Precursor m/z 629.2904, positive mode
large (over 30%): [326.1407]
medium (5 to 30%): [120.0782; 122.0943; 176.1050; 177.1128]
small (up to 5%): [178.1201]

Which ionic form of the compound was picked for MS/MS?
[2M+Na]+
neutral_monoisotopic_mass:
303.1504
Best-fit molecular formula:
C14H25NO4S
Inferred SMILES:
CC1OCCC1S(=O)(=O)C(C)C(=O)N1CCCCCC1
Instrument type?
Bruker timsTOF Pro 2
Which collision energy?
60 eV
Collision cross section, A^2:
246.0
